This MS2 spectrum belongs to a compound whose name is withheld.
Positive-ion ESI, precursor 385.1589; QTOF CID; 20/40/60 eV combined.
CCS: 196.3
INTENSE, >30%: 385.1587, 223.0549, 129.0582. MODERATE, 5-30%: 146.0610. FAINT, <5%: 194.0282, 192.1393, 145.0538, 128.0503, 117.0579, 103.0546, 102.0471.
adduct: [M+H]+
neutral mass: 384.1508
precursor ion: C21H25N2O3S+
fragments: 194.0282 C9H8NO2S+; 146.0610 C9H8NO+; 129.0582 C9H7N+
formula: C21H24N2O3S
rdbe: 11
groups: alcohol; sulfonamide; benzene ring; pyridine
smiles: CC(C)c1ccc(C(CO)N(C)S(=O)(=O)c2cccc3cnccc23)cc1
